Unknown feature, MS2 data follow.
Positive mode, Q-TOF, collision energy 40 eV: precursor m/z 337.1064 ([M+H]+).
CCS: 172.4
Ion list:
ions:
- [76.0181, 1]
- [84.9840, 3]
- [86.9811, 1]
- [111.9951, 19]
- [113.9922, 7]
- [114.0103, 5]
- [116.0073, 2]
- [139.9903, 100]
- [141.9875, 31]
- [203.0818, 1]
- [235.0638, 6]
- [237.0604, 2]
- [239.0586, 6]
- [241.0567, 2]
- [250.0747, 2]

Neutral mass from [M+H]+: 337.1064 - 1.0073 = 336.0991 Da.
93 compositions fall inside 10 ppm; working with C15H17ClN4O3 (+0.6 ppm; RDBE 9).
My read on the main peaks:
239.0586 C11H12ClN2O2+, loss of C4H6N2O
235.0638 C12H12ClN2O+, loss of C3H6N2O2
139.9903 C6H3ClNO+, loss of C9H15N3O2
114.0103 C5H5ClN+, loss of C10H13N3O3
111.9951 C5H3ClN+, loss of C10H15N3O3
Give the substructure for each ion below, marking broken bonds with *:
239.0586 *C1(O)CCCN(C(=O)c2ccncc2Cl)C1
235.0638 *CC1(*)CCCN(C(=O)c2ccncc2Cl)C1
139.9903 *C(=O)c1ccncc1Cl
114.0103 *c1ccncc1Cl
Result: 1-(3-chloropyridine-4-carbonyl)-3-[(3-methyl-1,2,4-oxadiazol-5-yl)methyl]piperidin-3-ol | C15H17ClN4O3 | c1(C)noc(CC2(O)CCCN(C(=O)c3ccncc3Cl)C2)n1
